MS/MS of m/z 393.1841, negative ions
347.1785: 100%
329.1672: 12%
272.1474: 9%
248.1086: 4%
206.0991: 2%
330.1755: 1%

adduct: [M+HCOO]-
candidate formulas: C19H25FN2O3 (+2.8 ppm), C9H23F3N8O3 (+4.0 ppm), C19H28ClF3 (+7.9 ppm); 41 CHNOPSFCl formulas within 10 ppm
formula: C19H25FN2O3
fragments: 347.1785 C19H24FN2O3-; 329.1672 C19H22FN2O2-; 272.1474 C17H19FNO-
neutral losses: CH2O2 (formic acid from the adduct) to 347.1785
smiles: CC(C)=CCc1cc(C(=O)N2CC(O)C(CC(=O)NC)C2)ccc1F
instrument: Bruker timsTOF Pro 2
collision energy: 20 eV
ccs: 196.7
